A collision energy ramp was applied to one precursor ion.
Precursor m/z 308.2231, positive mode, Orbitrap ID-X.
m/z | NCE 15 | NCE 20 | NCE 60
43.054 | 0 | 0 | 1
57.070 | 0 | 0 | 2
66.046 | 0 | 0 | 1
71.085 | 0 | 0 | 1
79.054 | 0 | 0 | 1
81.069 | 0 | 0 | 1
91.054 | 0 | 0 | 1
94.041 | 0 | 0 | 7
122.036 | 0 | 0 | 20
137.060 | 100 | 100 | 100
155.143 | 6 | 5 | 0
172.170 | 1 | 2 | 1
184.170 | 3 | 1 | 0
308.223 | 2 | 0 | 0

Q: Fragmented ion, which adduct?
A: [M+H]+
Q: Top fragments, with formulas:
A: 137.060 C8H9O2+, 122.036 C7H6O2+
Q: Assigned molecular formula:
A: C18H29NO3
Q: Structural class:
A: Benzenoids > Phenols
Q: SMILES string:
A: CCCCCCCCCC(=O)NCc1ccc(O)c(OC)c1
Q: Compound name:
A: n-vanillyldecanamide
